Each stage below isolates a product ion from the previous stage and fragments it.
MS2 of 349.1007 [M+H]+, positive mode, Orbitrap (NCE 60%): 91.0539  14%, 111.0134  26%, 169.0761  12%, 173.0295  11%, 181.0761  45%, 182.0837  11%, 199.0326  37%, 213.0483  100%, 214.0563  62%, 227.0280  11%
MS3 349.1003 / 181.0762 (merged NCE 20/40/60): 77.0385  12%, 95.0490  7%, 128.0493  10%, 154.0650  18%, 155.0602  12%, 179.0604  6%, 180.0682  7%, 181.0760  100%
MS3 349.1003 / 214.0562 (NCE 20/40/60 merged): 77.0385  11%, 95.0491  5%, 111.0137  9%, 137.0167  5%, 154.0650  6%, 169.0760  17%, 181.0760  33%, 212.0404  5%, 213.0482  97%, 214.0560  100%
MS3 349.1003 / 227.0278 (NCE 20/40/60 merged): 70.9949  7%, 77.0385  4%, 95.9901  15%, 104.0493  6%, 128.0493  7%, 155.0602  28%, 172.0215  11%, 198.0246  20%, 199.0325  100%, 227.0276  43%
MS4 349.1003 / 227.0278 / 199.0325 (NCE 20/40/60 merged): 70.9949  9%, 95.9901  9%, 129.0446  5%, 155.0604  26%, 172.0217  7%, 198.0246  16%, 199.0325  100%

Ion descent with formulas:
C20H17N2O2S+, minus C8H7O2 gives C12H10N2S+
C20H17N2O2S+, minus C8H10O gives C12H7N2OS+, minus CO gives C11H7N2S+
Write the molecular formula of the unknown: C20H16N2O2S. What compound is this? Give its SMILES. Cc1ccc(OC(=O)c2cc3c(C)nn(-c4ccccc4)c3s2)cc1.
